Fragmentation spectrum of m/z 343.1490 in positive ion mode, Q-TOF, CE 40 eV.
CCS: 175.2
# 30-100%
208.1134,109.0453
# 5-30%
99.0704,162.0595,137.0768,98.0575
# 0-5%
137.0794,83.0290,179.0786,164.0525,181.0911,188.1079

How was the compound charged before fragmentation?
[M+H]+
What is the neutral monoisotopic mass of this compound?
342.1413
Determine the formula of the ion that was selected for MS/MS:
C16H24FN2O3S+
Identify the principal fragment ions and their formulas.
208.1134 C12H15FNO+; 162.0595 C6H12NO2S+; 137.0768 C9H10F+; 109.0453 C7H6F+
Which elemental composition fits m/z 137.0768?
C9H10F+
Which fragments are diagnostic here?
109.0453 = fluorobenzyl
Formula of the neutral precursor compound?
C16H23FN2O3S
SMILES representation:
CC(Cc1ccccc1F)C(=O)NCCN1CCS(=O)(=O)CC1
